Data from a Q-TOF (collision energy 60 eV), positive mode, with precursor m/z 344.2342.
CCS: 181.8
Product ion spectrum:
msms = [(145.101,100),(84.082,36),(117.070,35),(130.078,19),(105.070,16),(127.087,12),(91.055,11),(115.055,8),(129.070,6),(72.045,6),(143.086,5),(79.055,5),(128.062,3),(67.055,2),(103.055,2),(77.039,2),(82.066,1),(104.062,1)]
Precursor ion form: [M+H]+
Which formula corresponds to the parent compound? C20H29N3O2
Formula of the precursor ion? C20H30N3O2+
Peak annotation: 145.101 C11H13+, 130.078 C10H10+, 117.070 C9H9+, 105.070 C8H9+, 84.082 C5H10N+
What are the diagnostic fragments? 91.055 = benzyl/tropylium; 84.082 = tetrahydropyridinium (piperidine type)
RDB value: 8
Candidate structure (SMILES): CN(C)C(=O)NC1CCCN(C(=O)Cc2ccc3c(c2)CCCC3)C1
